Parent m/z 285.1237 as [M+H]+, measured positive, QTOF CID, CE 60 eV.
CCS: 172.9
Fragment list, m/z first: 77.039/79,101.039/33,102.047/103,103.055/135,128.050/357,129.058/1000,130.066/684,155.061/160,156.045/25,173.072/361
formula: C16H16N2O3
smiles: OC(=O)CC(NC(=O)c1ccc2ncccc2c1)C1CC1
